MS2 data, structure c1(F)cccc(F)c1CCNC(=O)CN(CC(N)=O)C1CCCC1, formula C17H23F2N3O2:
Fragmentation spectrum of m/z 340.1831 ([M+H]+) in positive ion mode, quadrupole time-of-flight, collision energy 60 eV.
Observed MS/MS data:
101.039 13 C8H5+
121.045 20 C8H6F+
141.052 100 C8H7F2+
170.078 14 C9H10F2N+
